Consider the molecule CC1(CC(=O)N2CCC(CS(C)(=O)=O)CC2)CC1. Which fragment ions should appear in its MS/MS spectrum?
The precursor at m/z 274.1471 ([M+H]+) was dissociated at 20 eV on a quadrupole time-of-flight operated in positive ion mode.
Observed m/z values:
m/z 81.001:2 <CH5O2S+>, 81.070:8 <C6H9+>, 82.066:18 <C5H8N+>, 124.077:17 <C7H10NO+>, 161.064:7 <C7H13O2S+>, 162.060:6 <C6H12NO2S+>, 176.075:3 <C7H14NO2S+>, 178.091:24 <C7H16NO2S+>, 204.069:100 <C8H14NO3S+>, 274.147:70 <C13H24NO3S+>.
